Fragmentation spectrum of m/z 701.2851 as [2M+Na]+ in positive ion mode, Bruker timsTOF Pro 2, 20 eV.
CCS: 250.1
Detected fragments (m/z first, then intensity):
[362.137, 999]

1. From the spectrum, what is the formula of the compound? C20H21NO4
